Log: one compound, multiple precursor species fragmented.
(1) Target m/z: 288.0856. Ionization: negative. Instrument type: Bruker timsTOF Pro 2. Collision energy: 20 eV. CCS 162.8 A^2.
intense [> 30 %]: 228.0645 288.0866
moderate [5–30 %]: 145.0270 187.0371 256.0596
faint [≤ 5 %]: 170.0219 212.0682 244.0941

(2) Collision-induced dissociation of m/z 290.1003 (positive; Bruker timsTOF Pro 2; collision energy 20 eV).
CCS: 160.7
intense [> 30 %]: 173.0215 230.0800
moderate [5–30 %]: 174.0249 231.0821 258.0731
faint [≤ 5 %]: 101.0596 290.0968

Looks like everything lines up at 289.0929 from 288.0856 as [M-H]-; 289.0930 from 290.1003 as [M+H]+ neutral.
FORMULA	C13H14F3NO3
FRAGMENTS	from the [M-H]- precursor, 256.0596 C12H9F3NO2-, 244.0941 C12H13F3NO-, 228.0645 C11H9F3NO-, 212.0682 C11H9F3N-, 145.0270 C7H4F3-
SMILES	COC(=O)C(C)(C)NC(=O)c1ccc(C(F)(F)F)cc1
